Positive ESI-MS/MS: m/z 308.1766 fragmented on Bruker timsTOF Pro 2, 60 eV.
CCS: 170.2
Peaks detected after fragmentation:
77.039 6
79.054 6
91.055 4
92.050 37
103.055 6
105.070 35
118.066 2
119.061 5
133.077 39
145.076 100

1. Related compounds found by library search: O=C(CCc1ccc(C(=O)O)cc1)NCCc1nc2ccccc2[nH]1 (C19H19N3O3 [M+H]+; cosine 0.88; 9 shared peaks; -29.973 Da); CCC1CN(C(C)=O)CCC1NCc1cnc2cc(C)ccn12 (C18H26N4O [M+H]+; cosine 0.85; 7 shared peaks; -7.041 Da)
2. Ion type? [M+H]+
3. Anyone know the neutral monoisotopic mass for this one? 307.1685
4. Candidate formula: C19H21N3O
5. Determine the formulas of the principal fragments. 145.076 C9H9N2+; 133.077 C8H9N2+; 105.070 C8H9+; 92.050 C6H6N+; 77.039 C6H5+
6. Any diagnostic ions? 91.055 = benzyl/tropylium; 77.039 = phenyl
7. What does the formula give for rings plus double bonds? 11
8. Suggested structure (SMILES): CC(CC(=O)NCCc1nc2ccccc2[nH]1)c1ccccc1
